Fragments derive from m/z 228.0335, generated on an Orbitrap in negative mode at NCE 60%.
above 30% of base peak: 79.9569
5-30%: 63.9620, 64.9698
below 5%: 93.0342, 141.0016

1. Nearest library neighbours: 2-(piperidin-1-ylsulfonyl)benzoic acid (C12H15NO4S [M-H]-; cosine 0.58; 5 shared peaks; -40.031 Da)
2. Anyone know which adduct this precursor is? [M-H]-
3. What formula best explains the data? C9H11NO4S
4. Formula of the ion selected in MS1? C9H10NO4S-
5. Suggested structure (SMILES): N(C)(C)S(=O)(=O)c1ccccc1C(=O)O
